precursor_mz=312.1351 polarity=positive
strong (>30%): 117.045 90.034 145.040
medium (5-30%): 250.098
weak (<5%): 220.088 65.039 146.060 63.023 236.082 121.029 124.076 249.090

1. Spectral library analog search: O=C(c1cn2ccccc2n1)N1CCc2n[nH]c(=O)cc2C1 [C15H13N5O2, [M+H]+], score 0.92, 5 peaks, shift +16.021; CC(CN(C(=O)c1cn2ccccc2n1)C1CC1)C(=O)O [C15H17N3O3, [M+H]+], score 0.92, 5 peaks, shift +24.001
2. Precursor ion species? [M+H]+
3. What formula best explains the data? C17H17N3O3
4. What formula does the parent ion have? C17H18N3O3+
5. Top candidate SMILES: COc1cc(C)c(NC(=O)c2cn3ccccc3n2)cc1OC
6. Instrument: Bruker timsTOF Pro 2
7. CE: 60 eV
8. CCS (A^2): 173.8
